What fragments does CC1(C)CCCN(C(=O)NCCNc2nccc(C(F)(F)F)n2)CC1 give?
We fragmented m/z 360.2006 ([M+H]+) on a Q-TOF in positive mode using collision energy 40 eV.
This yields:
190.059 100 C7H7F3N3+
154.123 63 C9H16NO+
233.065 52 C8H8F3N4O+
128.144 38 C8H18N+
112.113 19 C7H14N+
197.165 18 C11H21N2O+
112.076 15 C6H10NO+
69.071 15 C5H9+
